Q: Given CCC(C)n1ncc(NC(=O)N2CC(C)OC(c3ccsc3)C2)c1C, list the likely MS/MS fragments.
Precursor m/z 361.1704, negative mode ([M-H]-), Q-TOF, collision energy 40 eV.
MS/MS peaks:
tall: m/z 110.991 [C5H3OS-] / 111.027 [C6H7S-] / 136.023 [C7H6NS-] / 138.038 [C7H8NS-]
medium: m/z 82.996 [C4H3S-] / 98.060 [C5H8NO-] / 123.015 [C6H5NS-] / 125.008 [C6H5OS-] / 182.065 [C9H12NOS-]
short: m/z 80.051 [C5H6N-] / 83.036 / 84.978 / 96.004 [C5H4S-] / 120.081 [C8H10N-] / 122.038 [C5H4N3O-] / 123.020 / 123.030 / 148.076 / 149.031 [C8H7NS-] / 164.054 [C9H10NS-]
Collision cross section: 198.6
